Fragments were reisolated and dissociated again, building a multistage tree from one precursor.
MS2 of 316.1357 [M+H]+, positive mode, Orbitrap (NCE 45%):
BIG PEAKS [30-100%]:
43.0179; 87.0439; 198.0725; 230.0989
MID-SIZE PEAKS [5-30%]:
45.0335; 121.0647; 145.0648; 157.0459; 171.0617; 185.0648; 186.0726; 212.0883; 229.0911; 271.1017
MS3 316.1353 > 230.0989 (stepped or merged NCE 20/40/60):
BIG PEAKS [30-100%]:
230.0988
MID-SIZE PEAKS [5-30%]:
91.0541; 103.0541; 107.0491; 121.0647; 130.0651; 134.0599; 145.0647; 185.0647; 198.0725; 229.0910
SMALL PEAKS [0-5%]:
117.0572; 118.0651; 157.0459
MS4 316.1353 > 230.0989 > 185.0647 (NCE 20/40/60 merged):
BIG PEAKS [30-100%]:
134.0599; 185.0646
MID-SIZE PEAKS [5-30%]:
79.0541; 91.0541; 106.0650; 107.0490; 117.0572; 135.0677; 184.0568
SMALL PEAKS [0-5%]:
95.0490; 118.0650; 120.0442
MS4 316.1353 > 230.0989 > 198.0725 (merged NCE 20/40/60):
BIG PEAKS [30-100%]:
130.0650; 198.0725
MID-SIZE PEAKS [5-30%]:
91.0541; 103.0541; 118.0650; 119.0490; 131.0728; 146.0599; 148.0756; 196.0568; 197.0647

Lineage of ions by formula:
C15H20F2NO4+ -(C4H6O2)-> C11H14F2NO2+ -(C2H5O)-> C9H9F2NO+
C15H20F2NO4+ -(C4H6O2)-> C11H14F2NO2+ -(CH4O)-> C10H10F2NO+
Formula	C15H19F2NO4
Smiles	C1(c2ccc(OC(F)F)cc2)CN(CCCC(=O)O)CCO1
